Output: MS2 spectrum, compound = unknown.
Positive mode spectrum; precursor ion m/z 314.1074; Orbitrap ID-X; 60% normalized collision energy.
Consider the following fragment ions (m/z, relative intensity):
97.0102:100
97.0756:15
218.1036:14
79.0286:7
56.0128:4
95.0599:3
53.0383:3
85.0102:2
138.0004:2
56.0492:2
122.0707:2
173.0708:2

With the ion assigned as [M+H]+, the free molecule has mass 314.1074 - 1.0073 = 313.1001.
Formula: C15H15N5OS, +1.3 ppm, RDBE 11 (one of 21 candidates at 5 ppm).
Explaining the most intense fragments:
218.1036 C10H12N5O+, loss of C5H4S
97.0756 C5H9N2+, loss of C10H7N3OS
97.0102 C5H5S+, loss of C10H11N5O
79.0286 C4H3N2+, loss of C11H13N3OS
56.0128 C2H2NO+, loss of C13H14N4S
Here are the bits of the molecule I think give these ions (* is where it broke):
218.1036 *NC(=O)c1ccc(-n2nc(C)cc2C)nn1
97.0756 *n1nc(C)cc1C
97.0102 *Cc1cccs1
56.0128 *CNC(*)=O
Taken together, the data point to Cc1cc(C)nn1-c1ccc(C(=O)NCc2cccs2)nn1 (C15H15N5OS).
